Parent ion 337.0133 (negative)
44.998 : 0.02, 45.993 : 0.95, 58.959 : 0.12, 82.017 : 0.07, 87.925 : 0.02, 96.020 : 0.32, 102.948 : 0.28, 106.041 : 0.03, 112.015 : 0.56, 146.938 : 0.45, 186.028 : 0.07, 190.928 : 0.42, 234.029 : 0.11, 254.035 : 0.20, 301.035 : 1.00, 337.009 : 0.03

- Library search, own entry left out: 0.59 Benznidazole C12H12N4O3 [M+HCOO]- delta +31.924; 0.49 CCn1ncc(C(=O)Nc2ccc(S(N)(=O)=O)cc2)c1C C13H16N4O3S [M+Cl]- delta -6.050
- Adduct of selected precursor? [M+Cl]-
- So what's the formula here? C8H7F5N4O3
- Fragment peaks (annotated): 301.035 C8H6F5N4O3-; 254.035 C8H5F5N3O-; 112.015 C3H2N3O2-; 96.020 C3H2N3O-; 45.993 NO2-
- Please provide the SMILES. [N+](=O)([O-])c1nccn1CC(=O)NCC(F)(F)C(F)(F)F
- Identity: EF-5
- Which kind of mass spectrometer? Orbitrap ID-X
- Energy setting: NCE 15/20/60 merged
